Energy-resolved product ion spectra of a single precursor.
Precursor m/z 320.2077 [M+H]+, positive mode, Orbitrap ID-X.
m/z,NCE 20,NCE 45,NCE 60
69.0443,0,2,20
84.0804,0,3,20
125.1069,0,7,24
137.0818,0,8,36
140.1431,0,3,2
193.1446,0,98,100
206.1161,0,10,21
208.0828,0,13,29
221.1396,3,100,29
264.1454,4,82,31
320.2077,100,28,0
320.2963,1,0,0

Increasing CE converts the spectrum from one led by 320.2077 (C16H26N5O2+) to one led by 193.1446 (C10H17N4+).
- Write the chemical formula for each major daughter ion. 264.1454 C12H18N5O2+, 221.1396 C11H17N4O+, 208.0828 C8H10N5O2+, 206.1161 C10H14N4O+, 193.1446 C10H17N4+, 84.0804 C5H10N+
- Best-fit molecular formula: C16H25N5O2
- Annotated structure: CC(C)CN1CCn2c1nc1c2c(=O)n(CC(C)C)c(=O)n1C
